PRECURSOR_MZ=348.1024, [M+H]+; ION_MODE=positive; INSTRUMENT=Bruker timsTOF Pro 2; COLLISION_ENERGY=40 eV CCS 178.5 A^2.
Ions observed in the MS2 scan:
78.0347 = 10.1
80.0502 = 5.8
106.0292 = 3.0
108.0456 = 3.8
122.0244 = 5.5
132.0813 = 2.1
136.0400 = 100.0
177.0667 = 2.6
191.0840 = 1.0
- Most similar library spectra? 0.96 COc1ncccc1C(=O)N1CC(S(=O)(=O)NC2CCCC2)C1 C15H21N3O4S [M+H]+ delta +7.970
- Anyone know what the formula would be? C16H17N3O4S
- Determine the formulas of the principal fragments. 136.0400 C7H6NO2+, 80.0502 C5H6N+, 78.0347 C5H4N+
- Groups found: amide, methoxy, aniline nitrogen, sulfonamide, benzene ring, pyridine
- Structure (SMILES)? COc1ncccc1C(=O)N1CC(S(=O)(=O)Nc2ccccc2)C1
- Common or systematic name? 1-(2-methoxypyridine-3-carbonyl)-N-phenylazetidine-3-sulfonamide
